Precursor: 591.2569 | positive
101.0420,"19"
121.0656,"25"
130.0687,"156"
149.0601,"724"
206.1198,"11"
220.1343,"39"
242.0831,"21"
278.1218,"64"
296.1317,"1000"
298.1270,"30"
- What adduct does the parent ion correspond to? [2M+H]+
- Identify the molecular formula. C15H21NO3S
- RDBE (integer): 6
- Annotated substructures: amide; benzene ring
- Report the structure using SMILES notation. CCOc1cccc(C(=O)N2CCC(C)S(=O)CC2)c1
- MS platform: Bruker timsTOF Pro 2
- CE: 20/40/60 eV combined
- Collision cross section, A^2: 230.9
